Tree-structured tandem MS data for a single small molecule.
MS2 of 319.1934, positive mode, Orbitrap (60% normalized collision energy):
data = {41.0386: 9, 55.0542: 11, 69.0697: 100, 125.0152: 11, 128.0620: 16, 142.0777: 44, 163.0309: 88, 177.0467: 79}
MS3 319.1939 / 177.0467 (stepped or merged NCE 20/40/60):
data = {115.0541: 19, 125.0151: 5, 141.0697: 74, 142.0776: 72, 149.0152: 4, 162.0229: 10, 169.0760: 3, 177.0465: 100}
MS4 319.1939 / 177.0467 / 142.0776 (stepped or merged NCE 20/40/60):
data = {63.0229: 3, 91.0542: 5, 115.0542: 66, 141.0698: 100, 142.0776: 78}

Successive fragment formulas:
C19H28ClN2+, minus C8H18N2 gives C11H10Cl+, minus Cl gives C11H10+
{"adduct": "[M+H]+", "formula": "C19H27ClN2", "smiles": "C1(CN2CCNCC2)=C(c2ccc(Cl)cc2)CC(C)(C)CC1"}
